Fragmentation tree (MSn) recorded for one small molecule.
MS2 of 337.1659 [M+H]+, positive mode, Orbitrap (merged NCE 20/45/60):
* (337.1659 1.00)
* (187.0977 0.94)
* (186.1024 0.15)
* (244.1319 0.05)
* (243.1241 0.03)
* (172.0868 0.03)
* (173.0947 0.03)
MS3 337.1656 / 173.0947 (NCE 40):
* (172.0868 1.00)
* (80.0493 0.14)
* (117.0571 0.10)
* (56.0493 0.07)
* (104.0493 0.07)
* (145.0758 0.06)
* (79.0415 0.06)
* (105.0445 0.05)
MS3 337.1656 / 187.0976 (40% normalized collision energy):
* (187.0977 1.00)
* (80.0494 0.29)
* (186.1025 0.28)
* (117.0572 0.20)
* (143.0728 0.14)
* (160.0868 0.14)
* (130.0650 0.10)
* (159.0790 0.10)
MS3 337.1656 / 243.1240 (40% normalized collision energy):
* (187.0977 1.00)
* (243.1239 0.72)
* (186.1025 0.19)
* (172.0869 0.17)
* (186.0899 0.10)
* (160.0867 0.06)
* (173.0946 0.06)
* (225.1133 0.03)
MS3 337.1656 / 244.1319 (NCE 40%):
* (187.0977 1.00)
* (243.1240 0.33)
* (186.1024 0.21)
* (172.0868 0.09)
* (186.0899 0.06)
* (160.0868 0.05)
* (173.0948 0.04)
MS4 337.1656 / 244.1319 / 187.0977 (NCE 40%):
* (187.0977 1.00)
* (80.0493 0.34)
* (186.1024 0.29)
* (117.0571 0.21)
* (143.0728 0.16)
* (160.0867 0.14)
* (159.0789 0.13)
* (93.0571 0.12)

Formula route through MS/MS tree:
C19H21N4O2+, minus C9H10NO2 gives C10H11N3+
C19H21N4O2+, minus C9H10O2 gives C10H11N4+
C19H21N4O2+, minus C6H6O gives C13H15N4O+
C19H21N4O2+, minus C6H5O gives C13H16N4O+, minus C3H5O gives C10H11N4+
formula: C19H20N4O2
smiles: CC(Oc1ccccc1)C(=O)NCc1cc(-c2ccncc2)nn1C
